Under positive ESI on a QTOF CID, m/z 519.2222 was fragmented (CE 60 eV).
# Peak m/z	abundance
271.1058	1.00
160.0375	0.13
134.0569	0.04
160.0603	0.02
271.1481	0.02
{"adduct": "[2M+Na]+", "neutral_mass": "248.1161", "formula": "C13H16N2O3", "smiles": "C(=O)(O)C1(C)CCN(C(=O)c2cccc(C)n2)C1"}
